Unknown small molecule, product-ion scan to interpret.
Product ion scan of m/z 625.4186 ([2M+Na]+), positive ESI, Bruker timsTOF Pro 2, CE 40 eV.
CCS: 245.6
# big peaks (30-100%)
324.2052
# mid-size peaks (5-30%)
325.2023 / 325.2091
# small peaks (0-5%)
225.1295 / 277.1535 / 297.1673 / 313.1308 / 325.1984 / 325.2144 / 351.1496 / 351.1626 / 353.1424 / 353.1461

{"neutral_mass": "301.2154", "precursor_ion": "C36H54N6NaO2+", "fragments": "324.2052 C18H27N3NaO+", "formula": "C18H27N3O", "rdbe": "7", "groups": "amide, piperidine, imidazole", "smiles": "Cn1ccnc1CC1CCCN(C(=O)C2CC3CCC2C3)C1", "name": "1-{bicyclo[2.2.1]heptane-2-carbonyl}-3-[(1-methyl-1H-imidazol-2-yl)methyl]piperidine"}
